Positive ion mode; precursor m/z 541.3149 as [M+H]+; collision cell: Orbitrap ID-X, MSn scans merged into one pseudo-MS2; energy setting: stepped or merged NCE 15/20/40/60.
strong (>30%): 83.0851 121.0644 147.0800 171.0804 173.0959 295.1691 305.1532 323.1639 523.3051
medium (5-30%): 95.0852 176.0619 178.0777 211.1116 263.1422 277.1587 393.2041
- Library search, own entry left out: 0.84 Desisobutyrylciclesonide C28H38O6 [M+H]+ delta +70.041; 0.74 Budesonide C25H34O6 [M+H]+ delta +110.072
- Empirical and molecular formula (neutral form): C32H44O7
- Report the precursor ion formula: C32H45O7+
- Write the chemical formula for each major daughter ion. 523.3051 C32H43O6+, 323.1639 C21H23O3+, 147.0800 C10H11O+, 121.0644 C8H9O+, 83.0851 C6H11+
- Molecule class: Pregnane steroids
- Which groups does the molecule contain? ester, ketone, alcohol, steroid-type tetracycle
- Candidate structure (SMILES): CC(C)C(=O)OCC(=O)C12OC(C3CCCCC3)OC1CC1C3CCC4=CC(=O)C=CC4(C)C3C(O)CC12C
- Compound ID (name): Ciclesonide
